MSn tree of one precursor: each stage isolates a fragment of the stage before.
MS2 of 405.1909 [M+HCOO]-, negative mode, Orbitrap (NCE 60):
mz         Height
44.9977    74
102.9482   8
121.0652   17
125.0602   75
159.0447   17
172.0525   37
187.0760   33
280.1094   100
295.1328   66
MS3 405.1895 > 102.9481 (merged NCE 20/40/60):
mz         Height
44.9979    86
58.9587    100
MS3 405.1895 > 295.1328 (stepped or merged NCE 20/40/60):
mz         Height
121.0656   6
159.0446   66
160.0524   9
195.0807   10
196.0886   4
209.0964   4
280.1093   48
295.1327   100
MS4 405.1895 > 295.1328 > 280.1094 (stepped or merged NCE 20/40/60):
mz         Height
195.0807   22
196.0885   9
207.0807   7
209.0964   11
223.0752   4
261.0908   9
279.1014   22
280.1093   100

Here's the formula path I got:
C22H29O7- -(C3H10O4)-> C19H19O3- -(CH3)-> C18H16O3-
Predicted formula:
C21H28O5
Resolved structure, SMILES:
CC12C=CC(=O)C=C1CCC1C2C(O)CC2(C)C1CCC2(O)C(=O)CO
Name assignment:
prednisolone
